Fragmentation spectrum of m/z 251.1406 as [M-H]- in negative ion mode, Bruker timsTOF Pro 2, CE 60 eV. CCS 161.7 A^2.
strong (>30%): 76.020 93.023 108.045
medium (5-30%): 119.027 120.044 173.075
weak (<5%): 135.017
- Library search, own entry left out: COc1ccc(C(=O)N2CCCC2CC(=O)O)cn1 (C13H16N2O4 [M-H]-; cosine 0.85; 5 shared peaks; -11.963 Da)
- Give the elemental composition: C13H20N2O3
- Rings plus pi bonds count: 5
- Compound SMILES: COc1ccc(C(=O)NC(C)(CO)C(C)C)cn1
- Name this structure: N-(1-hydroxy-2,3-dimethylbutan-2-yl)-6-methoxypyridine-3-carboxamide
